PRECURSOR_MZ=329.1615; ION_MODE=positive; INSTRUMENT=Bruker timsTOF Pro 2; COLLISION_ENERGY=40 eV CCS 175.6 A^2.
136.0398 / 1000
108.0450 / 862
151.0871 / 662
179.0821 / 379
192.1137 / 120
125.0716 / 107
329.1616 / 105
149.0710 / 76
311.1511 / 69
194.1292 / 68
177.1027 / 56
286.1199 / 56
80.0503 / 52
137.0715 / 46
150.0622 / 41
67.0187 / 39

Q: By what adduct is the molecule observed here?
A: [M+H]+
Q: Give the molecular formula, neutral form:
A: C17H20N4O3
Q: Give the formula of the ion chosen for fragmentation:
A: C17H21N4O3+
Q: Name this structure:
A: 4-[4-(4-methoxypyridin-2-yl)piperazine-1-carbonyl]-6-methylpyridin-2-ol
Q: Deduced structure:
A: C1CN(c2cc(OC)ccn2)CCN1C(=O)c1cc(C)nc(O)c1
